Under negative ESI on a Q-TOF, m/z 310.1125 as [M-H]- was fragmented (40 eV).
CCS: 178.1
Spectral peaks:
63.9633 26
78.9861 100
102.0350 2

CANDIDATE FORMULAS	C15H21NO4S (+2.1 ppm), C15H22ClN3S (-8.1 ppm), C13H20F3NO2S (+9.9 ppm); 35 CHNOPSFCl formulas within 10 ppm
FORMULA	C15H21NO4S
FRAGMENTS	78.9861 CH3O2S-, 63.9633 O2S-
GROUPS	amide; sulfone; methoxy; benzene ring
SMILES	c1ccc(C(=O)NC2CCCCC2S(C)(=O)=O)cc1OC
NAME	N-[(1R,2R)-2-methanesulfonylcyclohexyl]-3-methoxybenzamide
